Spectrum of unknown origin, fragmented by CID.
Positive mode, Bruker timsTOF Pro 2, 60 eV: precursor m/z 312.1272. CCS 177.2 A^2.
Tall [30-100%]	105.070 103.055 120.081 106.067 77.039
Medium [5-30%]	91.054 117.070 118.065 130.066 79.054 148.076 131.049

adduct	[M+H]+
formula	C15H21NO4S
smiles	O=C(CS(=O)(=O)C1CCCC1)Nc1ccc(CCO)cc1
